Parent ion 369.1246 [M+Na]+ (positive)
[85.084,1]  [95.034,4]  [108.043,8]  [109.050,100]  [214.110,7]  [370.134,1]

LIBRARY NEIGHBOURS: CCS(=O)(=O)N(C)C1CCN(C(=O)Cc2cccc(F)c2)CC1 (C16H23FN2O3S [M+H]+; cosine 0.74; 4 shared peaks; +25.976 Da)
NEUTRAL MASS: 346.1351
CANDIDATE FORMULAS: C12H21F3N2O6 (+0.6 ppm), C18H22N2O3S (+0.8 ppm), C12H25Cl2FN4O2 (+4.4 ppm), C18H19FN2O4 (+7.2 ppm), C11H22F3N4O3P (-8.0 ppm); 76 CHNOPSFCl formulas within 10 ppm
FORMULA: C18H22N2O3S
GROUPS: amide, aniline nitrogen, sulfonamide, benzene ring
SMILES: c1ccccc1N(CCCNC(C)=O)S(=O)(=O)c1cccc(C)c1
INSTRUMENT: Bruker timsTOF Pro 2
COLLISION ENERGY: 40 eV
CCS: 182.6
